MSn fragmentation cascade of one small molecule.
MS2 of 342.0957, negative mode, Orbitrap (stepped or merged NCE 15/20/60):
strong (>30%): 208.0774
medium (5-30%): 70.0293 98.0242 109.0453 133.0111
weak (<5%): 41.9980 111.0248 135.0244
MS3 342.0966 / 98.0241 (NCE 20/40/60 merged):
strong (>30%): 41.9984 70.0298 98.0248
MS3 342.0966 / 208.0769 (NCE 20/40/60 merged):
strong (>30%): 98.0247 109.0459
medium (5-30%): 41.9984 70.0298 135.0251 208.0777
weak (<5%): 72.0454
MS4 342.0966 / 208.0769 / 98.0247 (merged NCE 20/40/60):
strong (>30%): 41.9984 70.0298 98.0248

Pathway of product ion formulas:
C19H17FNO2S-, minus C15H13FS gives C4H4NO2-
1. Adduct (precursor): [M-H]-
2. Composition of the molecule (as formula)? C19H18FNO2S
3. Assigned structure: CC(O)(CNC(=O)Cc1ccc(F)cc1)c1cc2ccccc2s1
